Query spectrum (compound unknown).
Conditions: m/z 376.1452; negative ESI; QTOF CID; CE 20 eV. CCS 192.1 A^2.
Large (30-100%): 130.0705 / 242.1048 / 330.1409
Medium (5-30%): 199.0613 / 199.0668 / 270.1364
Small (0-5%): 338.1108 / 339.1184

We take [M+HCOO]-, so the intact neutral weighs 376.1452 - 44.9982 = 331.1470 Da.
Q: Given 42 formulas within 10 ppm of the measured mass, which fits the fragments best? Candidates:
C8H23ClFN9S +0.1 ppm, 99%
C16H21N5OS +1.0 ppm, 99%
C13H22FN5O2S -2.5 ppm, 99%
C11H21F4N5S +4.9 ppm, 99%
C16H26FNOS2 +9.1 ppm, 99%
Spectrum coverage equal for C16H21N5OS and C11H21F4N5S. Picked C16H21N5OS, +1.0 ppm, RDBE 9.
Assign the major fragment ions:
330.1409 C16H20N5OS-, loss of formic acid from the adduct (CH2O2)
270.1364 C14H16N5O-, loss of C3H6O2S
242.1048 C12H12N5O-, loss of C5H10O2S
130.0705 C6H12NS-, loss of C11H10N4O3
Interpreted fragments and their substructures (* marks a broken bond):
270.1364 *C(CC)CN(*)C(=O)NCc1ccc(-n2cncn2)cc1
130.0705 *N1CCSC(CC)C1
Formula C16H21N5OS - structure CCC1CN(C(=O)NCc2ccc(-n3cncn3)cc2)CCS1.
